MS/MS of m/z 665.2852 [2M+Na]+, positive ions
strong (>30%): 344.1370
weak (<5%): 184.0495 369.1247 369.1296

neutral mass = 321.1477
formula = C19H19N3O2
fragments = 344.1370 C19H19N3NaO2+
groups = amide; benzene ring; pyrazole
smiles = O=C(NC1(c2ccccc2)CCOCC1)c1n[nH]c2ccccc12
instrument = Bruker timsTOF Pro 2
collision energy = 20/40/60 eV combined
ccs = 248.2
